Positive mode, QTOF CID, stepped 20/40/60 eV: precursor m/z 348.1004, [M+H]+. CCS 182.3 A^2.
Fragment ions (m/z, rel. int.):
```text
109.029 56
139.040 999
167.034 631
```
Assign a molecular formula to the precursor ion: C18H19ClNO4+
Peak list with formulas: 167.034 C8H7O4+, 139.040 C7H7O3+, 109.029 C6H5O2+
Identify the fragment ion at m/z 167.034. C8H7O4+
What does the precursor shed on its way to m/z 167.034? C10H12ClN
What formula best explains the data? C18H18ClNO4
DBE: 10
What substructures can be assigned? amide; benzene ring; aryl chloride
What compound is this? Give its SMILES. Cc1occc(=O)c1OCC(=O)N1CC(C)(C)c2ccc(Cl)cc21
Identify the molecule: 3-[2-(6-chloro-3,3-dimethyl-2,3-dihydro-1H-indol-1-yl)-2-oxoethoxy]-2-methyl-4H-pyran-4-one
